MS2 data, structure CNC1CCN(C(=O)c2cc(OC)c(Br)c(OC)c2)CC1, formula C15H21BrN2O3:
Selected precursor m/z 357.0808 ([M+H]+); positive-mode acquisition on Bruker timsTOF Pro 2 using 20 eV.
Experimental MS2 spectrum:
n|m/z|Relative intensity
1|84.0818|3
2|228.9867|17
3|242.9659|100
4|283.9909|2
5|326.0399|13
6|357.0818|82
